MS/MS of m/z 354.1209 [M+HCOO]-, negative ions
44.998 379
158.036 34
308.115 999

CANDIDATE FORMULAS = C16H15N5O2 (+0.4 ppm), C12H20FNO7 (+1.0 ppm), C13H24FNO2S2 (-1.8 ppm), C11H16ClN9 (+3.2 ppm); 16 CHNOPSFCl formulas within 5 ppm
FORMULA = C16H15N5O2
FRAGMENTS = 308.115 C16H14N5O2-, 158.036 C8H4N3O-
NAME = 6-[4-(2-Methoxypyridin-4-yl)-3-oxopiperazin-1-yl]pyridine-3-carbonitrile
SMILES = c1(OC)cc(N2CCN(c3ccc(C#N)cn3)CC2=O)ccn1
INSTRUMENT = Orbitrap ID-X
COLLISION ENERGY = NCE 15%
